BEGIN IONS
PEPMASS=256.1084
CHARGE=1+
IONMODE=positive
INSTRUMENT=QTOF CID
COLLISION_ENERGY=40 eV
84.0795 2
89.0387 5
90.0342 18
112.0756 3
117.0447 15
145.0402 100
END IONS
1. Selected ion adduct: [M+H-NH3]+
2. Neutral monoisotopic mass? 272.1273
3. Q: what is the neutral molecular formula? C14H16N4O2
4. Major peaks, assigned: 145.0402 C8H5N2O+; 117.0447 C7H5N2+; 112.0756 C6H10NO+; 90.0342 C6H4N+
5. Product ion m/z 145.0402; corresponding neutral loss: C6H9NO
6. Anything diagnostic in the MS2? 84.0795 = tetrahydropyridinium (piperidine type)
7. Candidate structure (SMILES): NC(=O)C1CCCN(C(=O)c2n[nH]c3ccccc23)C1
